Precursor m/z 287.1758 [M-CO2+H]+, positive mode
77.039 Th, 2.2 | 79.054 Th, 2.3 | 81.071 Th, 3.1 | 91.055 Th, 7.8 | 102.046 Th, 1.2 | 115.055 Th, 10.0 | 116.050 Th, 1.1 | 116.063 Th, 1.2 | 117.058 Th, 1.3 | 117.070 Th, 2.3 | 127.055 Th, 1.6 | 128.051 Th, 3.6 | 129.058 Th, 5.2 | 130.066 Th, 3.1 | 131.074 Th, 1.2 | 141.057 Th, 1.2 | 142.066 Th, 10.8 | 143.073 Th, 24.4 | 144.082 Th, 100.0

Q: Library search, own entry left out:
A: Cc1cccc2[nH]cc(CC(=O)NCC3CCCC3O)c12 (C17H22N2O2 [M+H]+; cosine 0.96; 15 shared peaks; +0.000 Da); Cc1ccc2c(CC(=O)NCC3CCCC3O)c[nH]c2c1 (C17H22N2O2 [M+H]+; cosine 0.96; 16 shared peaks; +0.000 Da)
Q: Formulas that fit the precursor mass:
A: C18H22N2O4 (+1.2 ppm), C19H18N6 (-2.9 ppm), C16H27FN2S2 (-4.9 ppm), C11H27FN4O2S2 (+7.3 ppm), C12H27ClN2O6 (+7.8 ppm); 49 CHNOPSFCl formulas within 10 ppm
Q: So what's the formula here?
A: C18H22N2O4
Q: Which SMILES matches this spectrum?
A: CCn1cc(C(=O)NC2(CC(=O)O)CCOCC2)c2ccccc21
Q: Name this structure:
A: 2-[4-(1-ethyl-1H-indole-3-amido)oxan-4-yl]acetic acid
Q: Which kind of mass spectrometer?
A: Bruker timsTOF Pro 2
Q: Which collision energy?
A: 60 eV
Q: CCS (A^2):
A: 170.3
